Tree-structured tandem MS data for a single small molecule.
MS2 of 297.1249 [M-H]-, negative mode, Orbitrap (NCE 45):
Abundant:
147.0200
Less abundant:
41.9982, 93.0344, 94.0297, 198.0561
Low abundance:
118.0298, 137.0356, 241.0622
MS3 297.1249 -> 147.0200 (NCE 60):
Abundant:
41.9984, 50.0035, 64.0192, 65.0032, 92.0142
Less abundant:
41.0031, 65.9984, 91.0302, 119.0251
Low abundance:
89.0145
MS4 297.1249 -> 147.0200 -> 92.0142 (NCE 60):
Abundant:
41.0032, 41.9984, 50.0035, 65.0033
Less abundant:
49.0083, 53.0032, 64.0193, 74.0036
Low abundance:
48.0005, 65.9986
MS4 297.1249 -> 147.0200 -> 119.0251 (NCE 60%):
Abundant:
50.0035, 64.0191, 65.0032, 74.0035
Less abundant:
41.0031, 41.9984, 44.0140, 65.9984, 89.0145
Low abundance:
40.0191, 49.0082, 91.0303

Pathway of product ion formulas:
C17H17N2O3- -(C10H14O)-> C7H3N2O2- -(C2HNO)-> C5H2NO-
C17H17N2O3- -(C10H14O)-> C7H3N2O2- -(CO)-> C6H3N2O-
Formula	C17H18N2O3
Smiles	CC1(C)CC(NC(=O)c2cc[nH]c(=O)c2)c2ccccc2O1
